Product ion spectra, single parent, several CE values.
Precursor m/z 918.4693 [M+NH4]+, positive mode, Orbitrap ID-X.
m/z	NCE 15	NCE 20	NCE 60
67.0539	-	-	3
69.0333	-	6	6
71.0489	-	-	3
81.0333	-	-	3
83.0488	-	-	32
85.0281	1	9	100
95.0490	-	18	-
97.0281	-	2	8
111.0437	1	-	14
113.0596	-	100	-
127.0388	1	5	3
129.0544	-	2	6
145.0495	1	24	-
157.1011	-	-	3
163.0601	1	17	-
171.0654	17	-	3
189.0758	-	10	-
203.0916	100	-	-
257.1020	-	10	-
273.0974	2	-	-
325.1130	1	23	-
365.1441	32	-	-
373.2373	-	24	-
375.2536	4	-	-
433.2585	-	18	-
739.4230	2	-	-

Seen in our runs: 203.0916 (C9H15O5+) tops the low-energy scan, 85.0281 (C4H5O2+) tops the high-energy scan.
FORMULA: C44H68O19
CLASS: Lipids and lipid-like molecules > Steroids and steroid derivatives > Steroid lactones
NP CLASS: Terpenoids / Steroids
NAME: challenge-055
SMILES: COC1CC(OC2CCC3(C)C(CCC4C3CCC3(C)C(C5=CC(=O)OC5)C(OC(C)=O)CC43O)C2)OC(C)C1OC1OC(COC2OC(CO)C(O)C(O)C2O)C(O)C(O)C1O
